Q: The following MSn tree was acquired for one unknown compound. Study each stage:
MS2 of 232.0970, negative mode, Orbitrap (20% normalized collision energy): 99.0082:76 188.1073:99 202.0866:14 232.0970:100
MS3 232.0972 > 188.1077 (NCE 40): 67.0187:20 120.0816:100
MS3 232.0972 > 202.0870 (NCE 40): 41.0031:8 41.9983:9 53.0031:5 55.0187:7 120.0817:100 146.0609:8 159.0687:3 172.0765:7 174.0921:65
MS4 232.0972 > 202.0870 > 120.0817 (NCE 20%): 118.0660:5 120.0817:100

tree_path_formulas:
C13H14NO3- -(CO2)-> C12H14NO-
C13H14NO3- -(CH2O)-> C12H12NO2- -(C4H2O2)-> C8H10N-
Adduct: [M-H]-
Formula: C13H15NO3
Smiles: Cc1ccc(N2CC(C(=O)O)CC2=O)cc1C
